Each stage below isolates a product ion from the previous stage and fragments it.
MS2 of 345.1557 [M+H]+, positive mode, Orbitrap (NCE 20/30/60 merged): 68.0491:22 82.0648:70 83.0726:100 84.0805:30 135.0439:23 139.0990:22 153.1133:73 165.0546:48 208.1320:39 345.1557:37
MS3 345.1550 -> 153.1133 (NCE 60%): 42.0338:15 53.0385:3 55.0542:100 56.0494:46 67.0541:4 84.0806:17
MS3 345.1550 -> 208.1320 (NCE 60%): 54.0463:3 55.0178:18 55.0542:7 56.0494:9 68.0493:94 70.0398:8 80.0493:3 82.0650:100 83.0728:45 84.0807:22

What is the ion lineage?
C17H21N4O4+ -(C10H8O4)-> C7H13N4+
C17H21N4O4+ -(C7H5O3)-> C10H16N4O+
- Suggest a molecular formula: C17H20N4O4
- Structure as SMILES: CC(Oc1ccc2c(c1)OCO2)C(=O)N1CCC(n2nccn2)CC1
